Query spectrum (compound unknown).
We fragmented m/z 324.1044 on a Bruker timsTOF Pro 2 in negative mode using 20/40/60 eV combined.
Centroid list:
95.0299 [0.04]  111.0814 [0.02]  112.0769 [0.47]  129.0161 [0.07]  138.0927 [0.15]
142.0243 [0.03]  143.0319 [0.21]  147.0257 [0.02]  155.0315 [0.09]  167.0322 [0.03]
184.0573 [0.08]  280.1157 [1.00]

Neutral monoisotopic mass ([M-H]-): 324.1044 + 1.0073 = 325.1117 Da
formula_candidates=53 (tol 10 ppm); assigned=C16H17F2NO4; error=-2.7 ppm; rdbe=8
Here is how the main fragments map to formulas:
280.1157 C15H16F2NO2-, loss of carbon dioxide (CO2)
155.0315 C8H5F2O-, loss of C8H11NO3
143.0319 C7H5F2O-, loss of C9H11NO3
138.0927 C8H12NO-, loss of C8H4F2O3
112.0769 C6H10NO-, loss of C10H6F2O3
Matched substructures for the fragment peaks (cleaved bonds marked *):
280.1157 *C1(C(=O)NC2COc3c(F)cc(F)cc3C2)CCCC1
155.0315 *COc1c(F)cc(F)cc1C*
112.0769 *NC(=O)C1(*)CCCC1
Solution: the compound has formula C16H17F2NO4 and SMILES OC(=O)C1(C(=O)NC2COc3c(F)cc(F)cc3C2)CCCC1.
